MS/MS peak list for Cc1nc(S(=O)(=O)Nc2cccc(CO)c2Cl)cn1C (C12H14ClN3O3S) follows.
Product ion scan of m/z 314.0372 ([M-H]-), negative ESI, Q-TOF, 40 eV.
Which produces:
{"mzs": [155.014,182.073,118.029,233.027,314.037,284.027,198.067,95.062,169.065,199.075,141.045,143.062,168.057,170.072,181.064,205.041,159.023,244.979,125.003,248.050], "intensities": [100,48,43,40,33,33,14,10,10,9,8,5,5,5,5,4,4,4,4,3]}
